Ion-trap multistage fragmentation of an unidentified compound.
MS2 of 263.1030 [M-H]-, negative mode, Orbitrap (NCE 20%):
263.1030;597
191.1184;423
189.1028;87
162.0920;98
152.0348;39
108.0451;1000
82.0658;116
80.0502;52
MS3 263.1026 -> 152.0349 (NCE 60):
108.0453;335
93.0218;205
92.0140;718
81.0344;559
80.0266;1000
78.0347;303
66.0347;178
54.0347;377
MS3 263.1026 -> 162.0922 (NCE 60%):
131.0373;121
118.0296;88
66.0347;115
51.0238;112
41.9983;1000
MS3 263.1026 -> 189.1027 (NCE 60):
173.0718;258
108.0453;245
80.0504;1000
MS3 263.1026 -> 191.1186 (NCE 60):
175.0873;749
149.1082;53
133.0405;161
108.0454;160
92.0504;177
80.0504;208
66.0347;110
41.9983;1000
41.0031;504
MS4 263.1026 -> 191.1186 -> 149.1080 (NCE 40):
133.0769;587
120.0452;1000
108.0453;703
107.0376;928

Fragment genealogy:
C13H15N2O4- -(C2H2O3)-> C11H13N2O-
C13H15N2O4- -(C2O3)-> C11H15N2O- -(C2H2O)-> C9H13N2-
Formula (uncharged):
C13H16N2O4
Enter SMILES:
Cn1ccc(C(=O)N2CCCCC2C(=O)O)cc1=O
